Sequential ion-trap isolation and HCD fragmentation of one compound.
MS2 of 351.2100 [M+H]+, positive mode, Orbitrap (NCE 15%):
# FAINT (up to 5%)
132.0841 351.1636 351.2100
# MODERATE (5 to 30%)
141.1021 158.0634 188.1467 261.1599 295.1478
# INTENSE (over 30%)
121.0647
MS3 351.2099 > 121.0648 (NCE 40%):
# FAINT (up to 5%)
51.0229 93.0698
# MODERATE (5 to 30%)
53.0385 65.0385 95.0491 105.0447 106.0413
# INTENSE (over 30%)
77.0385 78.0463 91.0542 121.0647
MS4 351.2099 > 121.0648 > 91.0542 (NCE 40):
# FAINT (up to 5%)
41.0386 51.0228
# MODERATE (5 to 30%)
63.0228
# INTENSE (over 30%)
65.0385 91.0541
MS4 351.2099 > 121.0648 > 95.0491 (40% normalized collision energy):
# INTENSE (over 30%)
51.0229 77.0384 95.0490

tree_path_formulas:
C19H31N2O2S+ -(C11H22N2OS)-> C8H9O+ -(CH2O)-> C7H7+
C19H31N2O2S+ -(C11H22N2OS)-> C8H9O+ -(C2H2)-> C6H7O+
- Based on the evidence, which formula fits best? C19H30N2O2S
- Proposed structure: COc1ccc(CNC(=O)N2CCCCC2CSC(C)(C)C)cc1
